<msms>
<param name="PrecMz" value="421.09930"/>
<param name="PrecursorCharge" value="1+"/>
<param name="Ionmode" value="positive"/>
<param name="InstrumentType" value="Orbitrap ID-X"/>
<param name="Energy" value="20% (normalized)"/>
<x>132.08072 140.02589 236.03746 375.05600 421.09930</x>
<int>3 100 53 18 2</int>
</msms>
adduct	[M+H]+
neutral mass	420.0911
candidate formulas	C10H21F5N4O4S2 (-1.0 ppm), C20H21ClN2O4S (+2.3 ppm), C8H22Cl2F3N8O2P (-2.9 ppm), C18H17FN4O5S (+3.9 ppm); 139 CHNOPSFCl formulas within 5 ppm
formula	C20H21ClN2O4S
fragments	375.05600 C18H16ClN2O3S+, 236.03746 C11H10NO3S+, 140.02589 C7H7ClN+
smiles	CCOC(=O)c1c(NC(=O)C2CC(=O)N(c3ccc(Cl)cc3)C2)sc(C)c1C
